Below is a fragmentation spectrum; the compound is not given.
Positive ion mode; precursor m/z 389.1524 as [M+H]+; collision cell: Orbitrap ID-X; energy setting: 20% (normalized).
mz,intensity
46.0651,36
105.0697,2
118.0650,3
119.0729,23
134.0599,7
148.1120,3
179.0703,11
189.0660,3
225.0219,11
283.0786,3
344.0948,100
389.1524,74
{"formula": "C20H24N2O4S", "smiles": "C1CCc2cc(C(=O)O)cc(S(=O)(=O)NCC(c3ccccc3)N(C)C)c21"}
